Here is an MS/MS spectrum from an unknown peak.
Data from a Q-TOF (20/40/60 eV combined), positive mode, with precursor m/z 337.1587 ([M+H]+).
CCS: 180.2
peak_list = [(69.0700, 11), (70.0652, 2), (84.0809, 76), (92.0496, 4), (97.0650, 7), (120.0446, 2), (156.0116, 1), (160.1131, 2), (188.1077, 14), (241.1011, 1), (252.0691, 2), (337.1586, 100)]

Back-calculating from [M+H]+, 337.1587 - 1.0073 yields a neutral mass of 336.1514 Da.
Only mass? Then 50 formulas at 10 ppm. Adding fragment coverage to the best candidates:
C15H18F2N6O +1.2 ppm, 100%
C17H24N2O3S +2.0 ppm, 100%
C18H17FN6 +4.6 ppm, 100%
C11H25N6O2PS +5.0 ppm, 100%
C10H21FN8O2S +6.6 ppm, 100%
Fragment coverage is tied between C17H24N2O3S and C18H17FN6; the assignment is C17H24N2O3S (+2.0 ppm, RDBE 7).
Proposed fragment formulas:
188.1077 C12H14NO+, loss of C5H11NO2S
97.0650 C6H9O+, loss of C11H16N2O2S
92.0496 C6H6N+, loss of C11H19NO3S
84.0809 C5H10N+, loss of C12H15NO3S; tetrahydropyridinium (piperidine type)
69.0700 C5H9+, loss of C12H16N2O3S
The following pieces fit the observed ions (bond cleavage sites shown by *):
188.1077 *c1cccc(NC(=O)C2CCCC2)c1
97.0650 *C(=O)C1CCCC1
92.0496 *Nc1cccc(*)c1
84.0809 *N1CCCCC1
Solution: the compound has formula C17H24N2O3S and SMILES O=C(Nc1cccc(S(=O)(=O)N2CCCCC2)c1)C1CCCC1.
